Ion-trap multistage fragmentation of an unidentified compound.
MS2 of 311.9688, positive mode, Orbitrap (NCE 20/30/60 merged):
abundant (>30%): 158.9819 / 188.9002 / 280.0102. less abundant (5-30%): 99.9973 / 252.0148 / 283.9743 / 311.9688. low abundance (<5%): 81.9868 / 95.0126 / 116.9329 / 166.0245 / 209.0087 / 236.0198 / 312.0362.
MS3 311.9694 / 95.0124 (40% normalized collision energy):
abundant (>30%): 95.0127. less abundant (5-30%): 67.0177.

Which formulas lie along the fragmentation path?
C12H11BrNO2S+, minus C7H8BrNS gives C5H3O2+
- Identify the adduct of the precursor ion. [M+H-H2O]+
- Neutral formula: C12H12BrNO3S
- Putative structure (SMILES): C(C)(O)(CNC(=O)c1cc(Br)cs1)c1ccco1
